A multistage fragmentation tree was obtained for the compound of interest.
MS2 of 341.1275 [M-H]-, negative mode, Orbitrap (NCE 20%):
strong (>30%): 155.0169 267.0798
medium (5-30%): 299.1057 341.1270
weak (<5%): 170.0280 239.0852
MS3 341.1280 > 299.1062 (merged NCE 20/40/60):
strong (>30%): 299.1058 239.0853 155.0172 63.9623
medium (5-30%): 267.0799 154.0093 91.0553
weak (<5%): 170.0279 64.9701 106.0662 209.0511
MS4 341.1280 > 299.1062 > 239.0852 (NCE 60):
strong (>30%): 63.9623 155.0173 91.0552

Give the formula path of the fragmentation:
C14H21N4O4S- -(CH2N2)-> C13H19N2O4S- -(C2H4O2)-> C11H15N2O2S-
Anyone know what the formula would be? C14H22N4O4S. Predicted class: Organic acids and derivatives > Carboxylic acids and derivatives > Amino acids, peptides, and analogues. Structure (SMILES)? COC(=O)C(CCCN=C(N)N)NS(=O)(=O)c1ccc(C)cc1. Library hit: Tame.
